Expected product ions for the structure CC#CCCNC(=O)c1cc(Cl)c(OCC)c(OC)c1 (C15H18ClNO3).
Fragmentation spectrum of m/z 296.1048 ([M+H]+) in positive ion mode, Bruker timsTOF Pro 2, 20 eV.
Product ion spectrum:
High (>30%) at m/z 185.0006 [C8H6ClO3+],213.0320 [C10H10ClO3+],268.0743 [C13H15ClNO3+],296.1056 [C15H19ClNO3+].
Low (<5%) at m/z 159.0223,226.0637 [C11H13ClNO2+],254.0952 [C13H17ClNO2+],266.0590 [C13H13ClNO3+],267.0664 [C13H14ClNO3+].
